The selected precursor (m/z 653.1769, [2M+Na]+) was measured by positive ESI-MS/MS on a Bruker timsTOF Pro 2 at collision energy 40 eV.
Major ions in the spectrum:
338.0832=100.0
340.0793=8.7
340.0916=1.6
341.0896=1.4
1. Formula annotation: C14H18FNO4S
2. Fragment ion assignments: 338.0832 C14H18FNNaO4S+
